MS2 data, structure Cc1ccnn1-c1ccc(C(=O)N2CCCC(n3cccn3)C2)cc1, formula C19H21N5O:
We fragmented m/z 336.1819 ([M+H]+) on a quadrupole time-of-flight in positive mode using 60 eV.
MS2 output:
m/z;Height [%];Annotation
89.0390;20.8;C7H5+
90.0346;15.0;C6H4N+
103.0550;13.9;
116.0503;100.0;C8H6N+
128.0632;12.6;
130.0662;41.7;C9H8N+
142.0534;18.6;C9H6N2+
155.0613;17.7;C10H7N2+
156.0687;20.4;C10H8N2+
157.0769;60.0;C10H9N2+
185.0717;55.9;C11H9N2O+
Ion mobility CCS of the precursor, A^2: 184.2
